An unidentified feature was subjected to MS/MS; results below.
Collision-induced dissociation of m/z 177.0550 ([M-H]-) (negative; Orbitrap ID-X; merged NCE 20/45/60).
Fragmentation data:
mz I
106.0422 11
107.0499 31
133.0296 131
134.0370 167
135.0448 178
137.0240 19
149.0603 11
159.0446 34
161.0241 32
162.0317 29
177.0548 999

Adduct [M-H]- -> M = 177.0550 + 1.0073 = 178.0623 Da
For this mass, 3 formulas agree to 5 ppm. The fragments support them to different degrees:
C5H11ClN4O +0.8 ppm, 48%
C8H12F2S -2.8 ppm, 12%
C10H10O3 -4.0 ppm, 80%
C10H10O3 was retained as the molecular formula: -4.0 ppm, RDBE 6, best fragment agreement.
MS2 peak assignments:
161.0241 C9H5O3-, loss of CH4
159.0446 C10H7O2-, loss of water (H2O)
135.0448 C8H7O2-, loss of C2H2O
134.0370 C8H6O2-, loss of C2H3O
133.0296 C8H5O2-, loss of C2H4O
107.0499 C7H7O-, loss of C3H2O2
Taken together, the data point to Osmundacetone (C10H10O3; CC(=O)C=Cc1ccc(O)c(O)c1).
Biosynthetic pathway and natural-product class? Shikimates and Phenylpropanoids; Phenylpropanoids (C6-C3)
